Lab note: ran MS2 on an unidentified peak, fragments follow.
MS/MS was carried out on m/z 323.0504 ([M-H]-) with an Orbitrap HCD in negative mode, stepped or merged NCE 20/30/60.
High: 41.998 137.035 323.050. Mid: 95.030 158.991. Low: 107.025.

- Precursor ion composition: C14H12FN2O4S-
- Can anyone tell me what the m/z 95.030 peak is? C6H4F-
- What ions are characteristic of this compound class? 41.998 = cyanate
- Elemental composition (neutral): C14H13FN2O4S
- Anyone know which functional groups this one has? amide, benzene ring, aryl fluoride
- Structure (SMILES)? Cc1cc(C(=O)N2CC(S(=O)(=O)c3ccc(F)cc3)C2)no1
